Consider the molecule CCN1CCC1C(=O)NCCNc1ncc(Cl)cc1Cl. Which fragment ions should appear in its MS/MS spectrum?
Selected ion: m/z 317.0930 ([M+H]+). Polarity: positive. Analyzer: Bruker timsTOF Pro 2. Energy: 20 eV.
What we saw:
84.081 64
244.005 28
272.036 46
300.069 16
317.094 100
CCS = 173.8
